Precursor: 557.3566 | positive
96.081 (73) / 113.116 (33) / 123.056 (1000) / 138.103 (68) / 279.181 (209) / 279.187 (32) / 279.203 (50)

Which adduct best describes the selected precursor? [2M+H]+
Proposed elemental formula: C14H22N4O2
SMILES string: Cc1nn(C)cc1C(=O)N1CCOC2CCN(C)CC21
Which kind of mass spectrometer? Bruker timsTOF Pro 2
CE: 60 eV
Collision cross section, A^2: 233.9
